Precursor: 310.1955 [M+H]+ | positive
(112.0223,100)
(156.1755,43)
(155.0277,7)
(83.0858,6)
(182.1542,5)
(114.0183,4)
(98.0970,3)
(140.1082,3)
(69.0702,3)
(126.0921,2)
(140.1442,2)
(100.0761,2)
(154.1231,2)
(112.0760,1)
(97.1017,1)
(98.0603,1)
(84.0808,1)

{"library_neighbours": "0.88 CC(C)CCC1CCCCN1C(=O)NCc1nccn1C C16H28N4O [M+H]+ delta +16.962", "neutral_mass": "309.1875", "candidate_formulas": "C11H22F3N7 (-2.1 ppm), C16H27N3OS (+2.4 ppm), C17H28NO2P (+7.9 ppm), C16H24FN3O2 (+9.6 ppm); 16 CHNOPSFCl formulas within 10 ppm", "formula": "C16H27N3OS", "rdbe": "5", "smiles": "CC(C)CC1(C)CCN(C(=O)NC(C)c2nccs2)CC1", "instrument": "Bruker timsTOF Pro 2", "collision_energy": "40 eV", "ccs": "179.6"}
